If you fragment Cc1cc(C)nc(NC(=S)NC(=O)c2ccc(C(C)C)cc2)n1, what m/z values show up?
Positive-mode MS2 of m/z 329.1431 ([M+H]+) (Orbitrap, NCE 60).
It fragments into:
**> 30 %** 91.0539; 125.0707; 147.0802; 166.0433
**5–30 %** 137.0958
**≤ 5 %** 66.0335; 67.0288; 79.0539; 107.0600; 117.0696; 119.0853; 124.0867; 132.0564; 141.0478
